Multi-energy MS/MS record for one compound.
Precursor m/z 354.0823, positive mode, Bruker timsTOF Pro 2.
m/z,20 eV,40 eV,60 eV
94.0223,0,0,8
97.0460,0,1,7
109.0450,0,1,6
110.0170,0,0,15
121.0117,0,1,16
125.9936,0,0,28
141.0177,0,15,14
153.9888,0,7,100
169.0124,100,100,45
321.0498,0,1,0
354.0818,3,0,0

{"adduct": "[M+H]+", "fragments": "169.0124 C8H6FOS+, 141.0177 C7H6FS+, 125.9936 C6H3FS+", "formula": "C17H12FN5OS", "smiles": "CSc1cccc(F)c1C(=O)Nc1cnn(-c2ncccc2C#N)c1"}
